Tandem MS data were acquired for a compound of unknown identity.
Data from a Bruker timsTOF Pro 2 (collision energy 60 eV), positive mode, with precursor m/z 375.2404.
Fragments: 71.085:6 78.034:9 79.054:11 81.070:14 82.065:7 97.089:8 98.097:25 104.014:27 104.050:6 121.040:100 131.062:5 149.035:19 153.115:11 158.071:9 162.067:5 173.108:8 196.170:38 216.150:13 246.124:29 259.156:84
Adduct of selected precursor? [M+H]+
Give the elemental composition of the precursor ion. C20H31N4O3+
Assign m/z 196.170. C12H22NO+
Which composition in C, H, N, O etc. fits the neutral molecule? C20H30N4O3
Detected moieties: amide, pyridine, piperidine
Output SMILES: CC(C)C(C)C(=O)N1CCCCC1CN(C)C(=O)c1cccc(C(N)=O)n1
Which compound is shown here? N2-{[(2R)-1-(2,3-dimethylbutanoyl)piperidin-2-yl]methyl}-N2-methylpyridine-2,6-dicarboxamide
